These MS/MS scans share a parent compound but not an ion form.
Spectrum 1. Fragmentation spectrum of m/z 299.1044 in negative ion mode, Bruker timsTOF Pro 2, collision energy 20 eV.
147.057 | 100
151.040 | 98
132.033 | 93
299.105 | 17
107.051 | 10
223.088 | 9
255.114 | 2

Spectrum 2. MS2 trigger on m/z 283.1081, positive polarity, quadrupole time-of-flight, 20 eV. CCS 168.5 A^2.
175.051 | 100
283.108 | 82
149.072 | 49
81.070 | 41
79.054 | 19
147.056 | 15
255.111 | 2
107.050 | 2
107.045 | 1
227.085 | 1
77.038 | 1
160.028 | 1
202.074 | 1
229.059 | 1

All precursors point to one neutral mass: 300.1117 from 299.1044 as [M-H]-, 300.1114 from 283.1081 as [M+H-H2O]+.
- Which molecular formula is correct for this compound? C16H16N2O4
- Fragment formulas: from the [M+H-H2O]+ precursor, 175.051 C9H7N2O2+; 149.072 C8H9N2O+; 147.056 C8H7N2O+; 81.070 C6H9+; 79.054 C6H7+
- Compound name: 6-[(5-cyano-2-methoxyphenyl)carbamoyl]cyclohex-3-ene-1-carboxylic acid
- Structure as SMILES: c1(OC)ccc(C#N)cc1NC(=O)C1CC=CCC1C(=O)O
